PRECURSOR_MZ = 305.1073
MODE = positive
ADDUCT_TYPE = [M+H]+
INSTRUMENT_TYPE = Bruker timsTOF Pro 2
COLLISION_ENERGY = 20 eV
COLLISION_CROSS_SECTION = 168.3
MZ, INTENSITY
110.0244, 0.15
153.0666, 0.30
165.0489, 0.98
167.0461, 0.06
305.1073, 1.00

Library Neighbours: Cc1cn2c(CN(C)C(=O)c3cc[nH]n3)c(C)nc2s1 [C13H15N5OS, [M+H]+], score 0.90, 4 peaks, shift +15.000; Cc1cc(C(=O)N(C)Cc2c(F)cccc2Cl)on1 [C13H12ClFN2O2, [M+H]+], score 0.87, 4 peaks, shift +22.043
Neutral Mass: 304.0994
Candidate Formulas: C14H16N4O2S (+2.1 ppm), C11H23ClFO4P (-2.1 ppm), C11H15ClF2N6 (-4.8 ppm), C15H17N2O3P (+7.7 ppm); 51 CHNOPSFCl formulas within 10 ppm
Formula: C14H16N4O2S
Fragments: 165.0489 C8H9N2S+, 153.0666 C7H9N2O2+, 110.0244 C5H4NO2+
Smiles: Cc1cn2c(CN(C)C(=O)c3ncoc3C)c(C)nc2s1
